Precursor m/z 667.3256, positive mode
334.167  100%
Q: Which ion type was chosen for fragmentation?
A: [2M+H]+
Q: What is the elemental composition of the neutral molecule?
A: C19H19N5O
Q: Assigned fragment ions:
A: 334.167 C19H20N5O+
Q: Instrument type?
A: Bruker timsTOF Pro 2
Q: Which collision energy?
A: 20/40/60 eV combined
Q: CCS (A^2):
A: 264.4
